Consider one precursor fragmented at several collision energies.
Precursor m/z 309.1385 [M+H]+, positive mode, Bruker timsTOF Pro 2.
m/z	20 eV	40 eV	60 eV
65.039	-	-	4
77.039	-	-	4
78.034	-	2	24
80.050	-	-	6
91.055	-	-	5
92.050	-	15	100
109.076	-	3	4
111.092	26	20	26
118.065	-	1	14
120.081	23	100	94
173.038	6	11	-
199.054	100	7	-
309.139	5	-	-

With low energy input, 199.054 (C8H11N2O2S+) is the prominent product ion; with high energy input, 92.050 (C6H6N+) is.
{"formula": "C14H20N4O2S", "smiles": "CCC(NS(=O)(=O)c1c(C)nn(C)c1C)c1ccccn1", "name": "1,3,5-trimethyl-N-[(1R)-1-(pyridin-2-yl)propyl]-1H-pyrazole-4-sulfonamide"}
